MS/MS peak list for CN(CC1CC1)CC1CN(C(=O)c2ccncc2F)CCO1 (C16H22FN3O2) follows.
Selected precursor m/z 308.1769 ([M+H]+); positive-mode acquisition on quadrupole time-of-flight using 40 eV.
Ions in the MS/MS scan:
over 30% | 124.020 [C6H3FNO+] 168.046 [C8H7FNO2+] 254.131 [C12H17FN3O2+]
5 to 30% | 70.067 [C4H8N+] 96.026 [C5H3FN+] 100.077 [C5H10NO+] 124.113 [C8H14N+] 167.062 [C8H8FN2O+] 223.088 [C11H12FN2O2+]
up to 5% | 82.066 [C5H8N+] 181.079 [C9H10FN2O+] 308.177 [C16H23FN3O2+]
